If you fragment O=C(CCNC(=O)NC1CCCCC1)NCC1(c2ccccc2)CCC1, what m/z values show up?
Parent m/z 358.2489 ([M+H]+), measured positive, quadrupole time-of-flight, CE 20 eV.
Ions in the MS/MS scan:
Intense, > 30 %:
233.1654 [C14H21N2O+]
Moderate, 5–30 %:
259.1448 [C15H19N2O2+]
Faint, ≤ 5 %:
145.1014 [C11H13+] / 358.2492 [C21H32N3O2+]
CCS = 197.6
